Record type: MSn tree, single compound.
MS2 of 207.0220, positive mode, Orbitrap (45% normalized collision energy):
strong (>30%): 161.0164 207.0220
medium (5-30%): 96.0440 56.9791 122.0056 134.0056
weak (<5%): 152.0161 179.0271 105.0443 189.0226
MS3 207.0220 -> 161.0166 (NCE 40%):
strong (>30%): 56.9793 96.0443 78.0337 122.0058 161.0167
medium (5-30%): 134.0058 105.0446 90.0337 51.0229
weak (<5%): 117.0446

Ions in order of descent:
C9H7N2O2S+ -(CH2O2)-> C8H5N2S+
{"adduct": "[M+H]+", "formula": "C9H6N2O2S", "smiles": "O=C(O)c1csc(-c2ccccn2)n1"}
